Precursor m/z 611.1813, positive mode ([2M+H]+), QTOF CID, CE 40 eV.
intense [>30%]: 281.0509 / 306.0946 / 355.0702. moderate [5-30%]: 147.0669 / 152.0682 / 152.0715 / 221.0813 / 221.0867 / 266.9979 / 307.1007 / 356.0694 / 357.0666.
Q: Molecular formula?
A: C13H14F3NO4
Q: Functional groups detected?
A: amide, benzene ring, trifluoromethyl
Q: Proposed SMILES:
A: C(=O)(CCOCC(F)(F)F)Nc1ccc2c(c1)OCCO2
Q: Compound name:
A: N-(2,3-dihydro-1,4-benzodioxin-6-yl)-3-(2,2,2-trifluoroethoxy)propanamide
